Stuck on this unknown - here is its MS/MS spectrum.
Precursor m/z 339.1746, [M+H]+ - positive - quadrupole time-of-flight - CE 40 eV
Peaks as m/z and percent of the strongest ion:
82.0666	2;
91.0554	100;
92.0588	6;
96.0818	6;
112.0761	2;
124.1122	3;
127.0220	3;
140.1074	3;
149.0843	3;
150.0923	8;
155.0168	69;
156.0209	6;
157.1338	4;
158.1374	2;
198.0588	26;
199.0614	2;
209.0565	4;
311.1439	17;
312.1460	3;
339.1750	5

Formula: C17H26N2O3S
Groups: tertiary amine, sulfonamide, benzene ring, morpholine
Smiles: C1CCC12CN(Cc1cccc(S(=O)(=O)N(C)C)c1)CC(C)O2
Name: N,N-dimethyl-3-({6-methyl-5-oxa-8-azaspiro[3.5]nonan-8-yl}methyl)benzene-1-sulfonamide
